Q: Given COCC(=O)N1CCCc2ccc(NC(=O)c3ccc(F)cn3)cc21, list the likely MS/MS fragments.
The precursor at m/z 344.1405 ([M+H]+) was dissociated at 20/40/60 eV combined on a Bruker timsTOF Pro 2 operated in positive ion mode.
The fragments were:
• 96.0249 / 53
• 124.0199 / 17
• 144.0807 / 11
• 187.0873 / 25
• 284.1205 / 100
• 294.1044 / 12
• 312.1149 / 10
• 344.1410 / 27
CCS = 180.3
